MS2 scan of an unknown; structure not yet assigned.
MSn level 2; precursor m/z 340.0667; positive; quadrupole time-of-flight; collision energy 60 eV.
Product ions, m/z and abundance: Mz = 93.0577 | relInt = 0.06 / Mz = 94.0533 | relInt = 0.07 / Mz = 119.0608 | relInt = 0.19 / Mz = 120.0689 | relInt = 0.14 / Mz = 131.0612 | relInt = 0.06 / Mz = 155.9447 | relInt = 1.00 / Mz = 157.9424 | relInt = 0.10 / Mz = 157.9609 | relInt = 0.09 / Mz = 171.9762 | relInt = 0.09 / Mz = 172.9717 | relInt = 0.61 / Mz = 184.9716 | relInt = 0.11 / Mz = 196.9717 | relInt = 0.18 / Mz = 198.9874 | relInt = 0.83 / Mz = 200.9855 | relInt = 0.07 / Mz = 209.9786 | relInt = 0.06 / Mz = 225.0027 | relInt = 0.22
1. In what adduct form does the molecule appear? [M+H]+
2. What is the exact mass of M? 339.0582
3. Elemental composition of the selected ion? C14H19BrN3O2+
4. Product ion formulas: 225.0027 C9H10BrN2+, 198.9874 C7H8BrN2+, 196.9717 C7H6BrN2+, 184.9716 C6H6BrN2+, 172.9717 C5H6BrN2+, 155.9447 C5H3BrN+, 120.0689 C7H8N2+, 119.0608 C7H7N2+
5. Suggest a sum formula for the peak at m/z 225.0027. C9H10BrN2+
6. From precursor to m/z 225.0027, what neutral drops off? C5H9NO2
7. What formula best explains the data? C14H18BrN3O2
8. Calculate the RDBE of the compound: 7
9. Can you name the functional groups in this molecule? carboxylic acid, tertiary amine, aniline nitrogen, pyridine, piperazine, aryl bromide
10. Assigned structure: O=C(O)C(C1CC1)N1CCN(c2ccc(Br)cn2)CC1
